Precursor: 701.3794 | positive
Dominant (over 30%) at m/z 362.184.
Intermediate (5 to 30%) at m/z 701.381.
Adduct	[2M+Na]+
Formula	C20H25N3O2
Instrument	Bruker timsTOF Pro 2
Collision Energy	20 eV
Ccs	268.5
